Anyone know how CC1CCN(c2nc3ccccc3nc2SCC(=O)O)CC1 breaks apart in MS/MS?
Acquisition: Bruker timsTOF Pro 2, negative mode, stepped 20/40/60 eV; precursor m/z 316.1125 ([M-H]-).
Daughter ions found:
102.035:7 117.046:4 129.046:7 133.041:3 168.056:4 174.025:6 214.135:4 226.136:3 238.135:6 242.129:47 258.108:3 272.123:100
